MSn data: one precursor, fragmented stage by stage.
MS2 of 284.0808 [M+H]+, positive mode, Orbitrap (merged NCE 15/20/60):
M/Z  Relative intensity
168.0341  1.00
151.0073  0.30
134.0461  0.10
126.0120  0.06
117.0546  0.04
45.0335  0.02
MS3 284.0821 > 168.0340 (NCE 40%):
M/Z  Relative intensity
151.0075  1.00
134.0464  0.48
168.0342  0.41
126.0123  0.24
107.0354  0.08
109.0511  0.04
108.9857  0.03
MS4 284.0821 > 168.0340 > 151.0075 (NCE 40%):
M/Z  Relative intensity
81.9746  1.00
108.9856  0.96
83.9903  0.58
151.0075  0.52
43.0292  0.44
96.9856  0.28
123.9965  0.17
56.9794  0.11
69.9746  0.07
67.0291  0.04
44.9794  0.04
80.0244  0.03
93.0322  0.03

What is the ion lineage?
C10H14N5O3S+ -(C5H8O3)-> C5H6N5S+ -(H3N)-> C5H3N4S+
Molecular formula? C10H13N5O3S. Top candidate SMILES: Nc1nc(S)c2ncn(C3CC(O)C(CO)O3)c2n1.
